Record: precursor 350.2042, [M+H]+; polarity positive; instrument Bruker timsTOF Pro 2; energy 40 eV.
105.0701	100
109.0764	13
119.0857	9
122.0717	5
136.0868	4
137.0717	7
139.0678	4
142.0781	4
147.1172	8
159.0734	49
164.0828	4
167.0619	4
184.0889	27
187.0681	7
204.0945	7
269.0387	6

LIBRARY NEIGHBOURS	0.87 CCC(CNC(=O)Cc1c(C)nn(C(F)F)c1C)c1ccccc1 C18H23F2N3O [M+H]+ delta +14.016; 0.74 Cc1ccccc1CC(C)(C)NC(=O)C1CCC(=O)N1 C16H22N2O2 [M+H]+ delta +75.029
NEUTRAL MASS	349.1966
CANDIDATE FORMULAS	C19H25F2N3O (+1.0 ppm), C22H24FN3 (+4.3 ppm), C15H32N3O2PS (+4.7 ppm), C16H29F2N3OS (-8.6 ppm); 28 CHNOPSFCl formulas within 10 ppm
FORMULA	C19H25F2N3O
FRAGMENTS	204.0945 C8H12F2N3O+, 187.0681 C8H9F2N2O+, 184.0889 C8H11FN3O+, 159.0734 C7H9F2N2+, 147.1172 C11H15+, 137.0717 C7H9N2O+, 119.0857 C9H11+, 109.0764 C6H9N2+
GROUPS	amide, benzene ring, pyrazole
SMILES	FC(F)n1nc(C)c(CC(=O)NCC(C)(C)c2cccc(C)c2)c1C
NAME	2-[1-(difluoromethyl)-3,5-dimethyl-1H-pyrazol-4-yl]-N-[2-methyl-2-(3-methylphenyl)propyl]acetamide
